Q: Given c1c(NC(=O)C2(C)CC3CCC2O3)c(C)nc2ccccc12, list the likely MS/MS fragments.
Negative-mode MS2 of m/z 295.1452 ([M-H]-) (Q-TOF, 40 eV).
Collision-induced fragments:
{130.0668, 2%};{157.0770, 100%};{167.0611, 3%};{183.0553, 2%};{225.1033, 3%};{251.1188, 6%}
{277.1341, 7%};{295.1454, 28%}
